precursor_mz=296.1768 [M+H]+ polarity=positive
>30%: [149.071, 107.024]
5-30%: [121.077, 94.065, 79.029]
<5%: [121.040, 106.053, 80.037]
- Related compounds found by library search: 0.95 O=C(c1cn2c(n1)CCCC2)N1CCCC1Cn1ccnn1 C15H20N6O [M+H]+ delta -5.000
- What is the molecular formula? C18H21N3O
- Key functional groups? amide, benzene ring, imidazole
- Candidate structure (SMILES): N1(C(=O)c2cn3c(n2)CCCC3)CC(Cc2ccccc2)C1
- Which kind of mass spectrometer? Bruker timsTOF Pro 2
- Energy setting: 60 eV
- CCS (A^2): 176.1
